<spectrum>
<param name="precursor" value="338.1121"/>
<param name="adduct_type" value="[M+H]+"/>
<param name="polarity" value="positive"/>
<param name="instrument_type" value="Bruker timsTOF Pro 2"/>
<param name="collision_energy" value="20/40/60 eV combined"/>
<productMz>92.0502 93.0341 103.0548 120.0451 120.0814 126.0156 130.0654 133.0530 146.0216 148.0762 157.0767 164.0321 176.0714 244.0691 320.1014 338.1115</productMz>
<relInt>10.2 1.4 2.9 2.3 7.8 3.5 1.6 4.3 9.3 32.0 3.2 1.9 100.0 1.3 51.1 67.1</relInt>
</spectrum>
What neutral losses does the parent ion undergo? H2O (water) to 320.1014
Chemical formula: C16H14F3N3O2
Identify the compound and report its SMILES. CCC(=O)Nc1cccc(C(=O)Nc2cccc(C(F)(F)F)n2)c1
